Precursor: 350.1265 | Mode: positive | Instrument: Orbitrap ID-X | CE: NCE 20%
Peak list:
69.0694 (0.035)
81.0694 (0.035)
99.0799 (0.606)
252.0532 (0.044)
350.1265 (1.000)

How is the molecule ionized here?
[M+H]+
Formula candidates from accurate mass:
C17H20ClN3O3 (-0.3 ppm), C9H22Cl2FN7O2 (-1.1 ppm), C12H17F2N5O5 (-1.6 ppm), C12H23ClF3N3OS (-2.9 ppm), C18H15N5O3 (+5.0 ppm); 36 CHNOPSFCl formulas within 5 ppm
Which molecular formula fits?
C17H20ClN3O3
Note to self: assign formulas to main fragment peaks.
252.0532 C11H11ClN3O2+; 99.0799 C6H11O+; 81.0694 C6H9+; 69.0694 C5H9+
SMILES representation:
O=C(COc1ccc(Cl)cc1)Nc1cnn(CC2CCOCC2)c1
